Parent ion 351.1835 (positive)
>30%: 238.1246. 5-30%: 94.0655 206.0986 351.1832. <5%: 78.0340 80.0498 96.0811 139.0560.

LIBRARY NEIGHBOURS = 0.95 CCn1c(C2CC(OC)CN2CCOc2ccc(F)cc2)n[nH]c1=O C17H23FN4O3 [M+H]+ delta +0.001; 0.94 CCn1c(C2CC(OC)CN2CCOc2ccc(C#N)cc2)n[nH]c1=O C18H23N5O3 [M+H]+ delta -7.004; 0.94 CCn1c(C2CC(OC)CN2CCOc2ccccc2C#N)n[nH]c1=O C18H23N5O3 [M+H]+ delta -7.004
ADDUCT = [M+H]+
FORMULA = C17H23FN4O3
SMILES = CCn1c(C2CC(OC)CN2CCOc2ccccc2F)n[nH]c1=O
INSTRUMENT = Bruker timsTOF Pro 2
COLLISION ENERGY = stepped 20/40/60 eV
CCS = 181.3
